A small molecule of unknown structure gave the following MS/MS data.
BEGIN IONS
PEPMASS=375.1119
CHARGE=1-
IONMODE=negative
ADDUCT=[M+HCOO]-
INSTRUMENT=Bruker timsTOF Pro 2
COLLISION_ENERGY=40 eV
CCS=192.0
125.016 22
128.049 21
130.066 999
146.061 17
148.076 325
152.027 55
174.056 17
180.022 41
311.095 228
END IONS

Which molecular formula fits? C18H19ClN2O2. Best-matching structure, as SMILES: Cc1cc(CNC(=O)NC2c3ccccc3CC2O)ccc1Cl.
